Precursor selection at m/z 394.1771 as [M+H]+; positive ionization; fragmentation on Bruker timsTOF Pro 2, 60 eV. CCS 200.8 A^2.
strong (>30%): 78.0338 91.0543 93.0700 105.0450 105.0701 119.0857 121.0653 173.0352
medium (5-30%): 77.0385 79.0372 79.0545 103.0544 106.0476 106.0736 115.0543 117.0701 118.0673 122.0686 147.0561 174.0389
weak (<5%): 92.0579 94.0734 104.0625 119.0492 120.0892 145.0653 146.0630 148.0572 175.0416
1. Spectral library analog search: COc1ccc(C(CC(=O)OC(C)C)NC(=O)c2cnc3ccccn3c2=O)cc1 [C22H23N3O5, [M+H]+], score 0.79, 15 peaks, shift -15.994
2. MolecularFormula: C22H23N3O4
3. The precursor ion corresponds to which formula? C22H24N3O4+
4. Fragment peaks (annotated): 173.0352 C9H5N2O2+, 119.0857 C9H11+, 105.0701 C8H9+, 93.0700 C7H9+, 91.0543 C7H7+
5. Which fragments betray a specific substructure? 91.0543 = benzyl/tropylium; 77.0385 = phenyl
6. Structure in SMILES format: Cc1ccc(C(CC(=O)OC(C)C)NC(=O)c2cnc3ccccn3c2=O)cc1
